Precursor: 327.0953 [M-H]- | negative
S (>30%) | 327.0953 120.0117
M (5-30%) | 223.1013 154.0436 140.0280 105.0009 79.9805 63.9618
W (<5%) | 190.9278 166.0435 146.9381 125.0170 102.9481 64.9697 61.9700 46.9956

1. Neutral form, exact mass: 328.1028
2. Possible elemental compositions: C13H20N4O2S2 (-0.6 ppm), C9H17FN4O8 (-1.4 ppm), C12H20Cl2F2N4 (-2.2 ppm), C10H18F2N4O4S (+2.7 ppm), C11H21ClN2O7 (-3.5 ppm); 38 CHNOPSFCl formulas within 5 ppm
3. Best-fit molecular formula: C13H20N4O2S2
4. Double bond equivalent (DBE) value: 6
5. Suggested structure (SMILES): CSc1nccc(N2CCCC(NS(=O)(=O)C3CC3)C2)n1
6. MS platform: Orbitrap ID-X
7. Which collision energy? merged NCE 20/45/60
